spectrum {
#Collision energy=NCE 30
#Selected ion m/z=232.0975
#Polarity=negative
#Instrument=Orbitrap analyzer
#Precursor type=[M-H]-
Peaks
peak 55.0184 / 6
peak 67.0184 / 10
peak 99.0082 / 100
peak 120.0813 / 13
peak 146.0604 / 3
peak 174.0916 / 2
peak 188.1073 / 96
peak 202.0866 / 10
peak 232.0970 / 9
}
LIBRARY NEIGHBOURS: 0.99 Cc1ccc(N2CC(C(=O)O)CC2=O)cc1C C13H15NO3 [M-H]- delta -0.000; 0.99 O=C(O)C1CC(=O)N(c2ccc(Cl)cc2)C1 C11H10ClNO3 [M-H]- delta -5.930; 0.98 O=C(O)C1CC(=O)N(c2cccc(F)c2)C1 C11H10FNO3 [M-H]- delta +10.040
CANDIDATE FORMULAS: C13H15NO3 (-1.8 ppm), C8H15F4NO2 (+3.8 ppm), C6H12FN7O2 (+4.8 ppm); 7 CHNOPSFCl formulas within 5 ppm
FORMULA: C13H15NO3
SMILES: CCc1ccccc1N1CC(C(=O)O)CC1=O
NAME: 1-(2-ethylphenyl)-5-oxopyrrolidine-3-carboxylic acid
